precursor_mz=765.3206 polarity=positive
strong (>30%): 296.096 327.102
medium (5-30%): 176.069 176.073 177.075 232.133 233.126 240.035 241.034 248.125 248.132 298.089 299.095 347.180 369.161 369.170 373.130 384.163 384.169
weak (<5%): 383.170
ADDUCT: [2M+H]+
FORMULA: C18H26N2O5S
GROUPS: ester, aniline nitrogen, sulfonamide, benzene ring, morpholine
SMILES: CC(C)(C)OC(=O)CN1CCc2cc(S(=O)(=O)N3CCOCC3)ccc21
NAME: tert-butyl 2-[5-(morpholine-4-sulfonyl)-2,3-dihydro-1H-indol-1-yl]acetate
INSTRUMENT: Bruker timsTOF Pro 2
COLLISION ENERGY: 40 eV
CCS: 268.6
